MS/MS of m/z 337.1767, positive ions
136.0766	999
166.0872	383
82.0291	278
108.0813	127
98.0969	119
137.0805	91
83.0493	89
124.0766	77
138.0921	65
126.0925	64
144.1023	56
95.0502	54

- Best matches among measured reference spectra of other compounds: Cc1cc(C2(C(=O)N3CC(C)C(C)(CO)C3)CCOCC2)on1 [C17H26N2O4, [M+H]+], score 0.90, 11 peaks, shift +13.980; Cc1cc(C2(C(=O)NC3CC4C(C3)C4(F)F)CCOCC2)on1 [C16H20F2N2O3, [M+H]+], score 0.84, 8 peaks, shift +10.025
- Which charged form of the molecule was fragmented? [M+H]+
- Molecular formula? C17H24N2O5
- Give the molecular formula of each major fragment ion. 166.0872 C9H12NO2+, 136.0766 C8H10NO+, 82.0291 C4H4NO+
- Predicted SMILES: Cc1cc(C2(C(=O)N3CCC(C(=O)O)C(C)C3)CCOCC2)on1
- Which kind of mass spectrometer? Bruker timsTOF Pro 2
- Which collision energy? 40 eV
- Collision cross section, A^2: 173.7
